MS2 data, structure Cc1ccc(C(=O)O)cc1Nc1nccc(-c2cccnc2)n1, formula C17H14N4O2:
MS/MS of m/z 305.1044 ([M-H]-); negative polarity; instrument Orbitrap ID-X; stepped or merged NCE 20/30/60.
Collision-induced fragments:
131.0609 8
157.0765 8
171.0667 40 C9H7N4-
261.1140 100 C16H13N4-
305.1032 77 C17H13N4O2-
